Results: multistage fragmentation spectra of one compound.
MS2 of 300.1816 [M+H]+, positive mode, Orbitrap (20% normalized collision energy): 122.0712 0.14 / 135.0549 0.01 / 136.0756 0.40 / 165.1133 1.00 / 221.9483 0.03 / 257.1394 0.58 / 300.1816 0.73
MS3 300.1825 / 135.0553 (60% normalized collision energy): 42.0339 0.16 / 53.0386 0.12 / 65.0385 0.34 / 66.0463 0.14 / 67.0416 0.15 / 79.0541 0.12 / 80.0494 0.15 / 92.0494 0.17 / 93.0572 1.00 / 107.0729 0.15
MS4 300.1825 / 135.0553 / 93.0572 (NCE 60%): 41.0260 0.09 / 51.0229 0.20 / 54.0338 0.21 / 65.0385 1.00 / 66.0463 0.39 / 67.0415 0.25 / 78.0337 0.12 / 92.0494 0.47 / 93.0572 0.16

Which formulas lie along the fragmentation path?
C16H22N5O+, minus C9H15N3 gives C7H7N2O+, minus CNO gives C6H7N+
Molecular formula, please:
C16H21N5O
Output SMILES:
c1(=O)[nH]c(C)cc(C)c1CNc1ncnc2c1CN(C)CC2
